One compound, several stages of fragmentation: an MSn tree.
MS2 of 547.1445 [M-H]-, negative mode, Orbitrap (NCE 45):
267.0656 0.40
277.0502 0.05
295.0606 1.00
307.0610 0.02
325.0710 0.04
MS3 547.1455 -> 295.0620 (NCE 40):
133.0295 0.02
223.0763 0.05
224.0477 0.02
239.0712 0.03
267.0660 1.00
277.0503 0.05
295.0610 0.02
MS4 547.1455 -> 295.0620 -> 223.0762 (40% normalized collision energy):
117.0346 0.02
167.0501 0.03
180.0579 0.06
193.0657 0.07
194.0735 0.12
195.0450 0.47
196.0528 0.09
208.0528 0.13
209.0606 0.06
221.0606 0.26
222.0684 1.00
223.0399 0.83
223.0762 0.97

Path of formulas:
C26H27O13- -(C9H16O8)-> C17H11O5- -(C2O3)-> C15H11O2-
1. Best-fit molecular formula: C26H28O13
2. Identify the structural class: Phenylpropanoids and polyketides > Isoflavonoids
3. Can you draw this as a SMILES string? O=c1c(-c2ccc(O)cc2)coc2c(C3OC(COC4OCC(O)C(O)C4O)C(O)C(O)C3O)c(O)ccc12
4. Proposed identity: Puerarin 6''-O-xyloside
5. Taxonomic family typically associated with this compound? Fabaceae
